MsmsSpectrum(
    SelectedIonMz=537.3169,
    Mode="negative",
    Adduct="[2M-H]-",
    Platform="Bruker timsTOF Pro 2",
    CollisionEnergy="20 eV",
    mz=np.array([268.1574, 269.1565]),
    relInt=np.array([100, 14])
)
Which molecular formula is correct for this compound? C14H23NO4. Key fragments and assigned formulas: 268.1574 C14H22NO4-.
